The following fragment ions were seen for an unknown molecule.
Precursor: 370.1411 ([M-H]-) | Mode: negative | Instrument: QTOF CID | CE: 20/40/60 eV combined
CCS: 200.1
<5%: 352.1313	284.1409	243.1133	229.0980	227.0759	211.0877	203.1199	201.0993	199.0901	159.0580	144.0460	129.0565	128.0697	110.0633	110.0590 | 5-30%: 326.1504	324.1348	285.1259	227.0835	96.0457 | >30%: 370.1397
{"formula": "C19H21N3O5", "groups": "carboxylic acid; amide; benzene ring; piperidine", "smiles": "Cc1nc(C)c(C(=O)Nc2cccc(C(=O)N3CCCCC3C(=O)O)c2)o1"}
